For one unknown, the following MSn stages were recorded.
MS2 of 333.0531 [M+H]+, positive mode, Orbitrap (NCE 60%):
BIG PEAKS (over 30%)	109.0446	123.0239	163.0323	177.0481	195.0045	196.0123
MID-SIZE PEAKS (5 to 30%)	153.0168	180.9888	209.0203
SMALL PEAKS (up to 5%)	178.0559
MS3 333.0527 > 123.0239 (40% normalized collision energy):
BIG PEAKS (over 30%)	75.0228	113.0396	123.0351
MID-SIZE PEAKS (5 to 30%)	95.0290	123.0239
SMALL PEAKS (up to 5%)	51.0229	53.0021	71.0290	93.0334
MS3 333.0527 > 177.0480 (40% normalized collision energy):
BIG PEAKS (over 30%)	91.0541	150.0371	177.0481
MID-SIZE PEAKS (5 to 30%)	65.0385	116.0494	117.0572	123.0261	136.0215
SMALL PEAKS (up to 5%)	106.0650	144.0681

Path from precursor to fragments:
C16H14FN2OS2+ -(C9H10N2S2)-> C7H4FO+
What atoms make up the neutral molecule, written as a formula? C16H13FN2OS2
2D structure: Cc1sc2ncnc(SCC(=O)c3ccccc3F)c2c1C
